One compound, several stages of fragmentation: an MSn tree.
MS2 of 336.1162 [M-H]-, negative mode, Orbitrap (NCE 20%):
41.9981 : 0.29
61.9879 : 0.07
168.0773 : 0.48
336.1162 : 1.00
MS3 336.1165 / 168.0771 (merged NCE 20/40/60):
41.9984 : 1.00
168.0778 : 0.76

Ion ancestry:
C16H16F2N3O3-, minus C9H6F2O gives C7H10N3O2-
Formula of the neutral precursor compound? C16H17F2N3O3. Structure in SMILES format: O=C(CCc1cccc(F)c1F)N1CCCC(c2n[nH]c(=O)o2)C1.
